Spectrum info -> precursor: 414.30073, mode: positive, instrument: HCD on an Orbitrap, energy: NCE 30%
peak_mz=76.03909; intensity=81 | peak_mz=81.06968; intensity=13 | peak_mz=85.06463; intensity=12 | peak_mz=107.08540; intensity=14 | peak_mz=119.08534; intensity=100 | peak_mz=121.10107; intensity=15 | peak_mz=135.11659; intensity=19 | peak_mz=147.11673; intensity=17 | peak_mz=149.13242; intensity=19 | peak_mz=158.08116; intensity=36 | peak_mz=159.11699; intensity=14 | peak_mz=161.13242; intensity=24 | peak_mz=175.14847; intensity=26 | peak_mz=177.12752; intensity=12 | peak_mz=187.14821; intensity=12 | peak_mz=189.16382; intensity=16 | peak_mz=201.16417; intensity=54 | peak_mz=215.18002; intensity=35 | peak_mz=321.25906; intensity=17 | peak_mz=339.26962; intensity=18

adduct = [M+H-2H2O]+
neutral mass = 449.3141
candidate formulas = C26H43NO5 (+1.0 ppm), C27H39N5O (-2.0 ppm), C27H44FNOS (+4.0 ppm), C19H40FN7O4 (+4.5 ppm); 15 CHNOPSFCl formulas within 5 ppm
formula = C26H43NO5
precursor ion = C26H40NO3+
np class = Terpenoids > Steroids
smiles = CC(CCC(=O)NCC(=O)O)C1CCC2C3C(O)CC4CC(O)CCC4(C)C3CCC12C
main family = Hominidae
